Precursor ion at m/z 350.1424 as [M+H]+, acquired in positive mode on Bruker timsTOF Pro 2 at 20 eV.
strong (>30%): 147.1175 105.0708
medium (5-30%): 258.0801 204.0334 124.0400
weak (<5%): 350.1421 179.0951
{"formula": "C18H23NO4S", "smiles": "Cc1ccccc1C(NC(=O)c1ccc(CS(C)(=O)=O)o1)C(C)C", "name": "5-(methanesulfonylmethyl)-N-[2-methyl-1-(2-methylphenyl)propyl]furan-2-carboxamide"}
